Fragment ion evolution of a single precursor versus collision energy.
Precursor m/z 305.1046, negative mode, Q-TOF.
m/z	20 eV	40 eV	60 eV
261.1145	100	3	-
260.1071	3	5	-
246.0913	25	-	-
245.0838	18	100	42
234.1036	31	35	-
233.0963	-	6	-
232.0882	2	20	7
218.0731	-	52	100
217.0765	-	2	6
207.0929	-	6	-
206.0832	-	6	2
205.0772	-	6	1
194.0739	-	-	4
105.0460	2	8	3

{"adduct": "[M-H]-", "fragments": "261.1145 C16H13N4-; 245.0838 C15H9N4-; 232.0882 C15H10N3-", "formula": "C17H14N4O2", "name": "4-[2-(1-methyl-1H-pyrazol-4-yl)ethenyl]-2-phenylpyrimidine-5-carboxylic acid", "smiles": "Cn1cc(C=Cc2nc(-c3ccccc3)ncc2C(=O)O)cn1"}
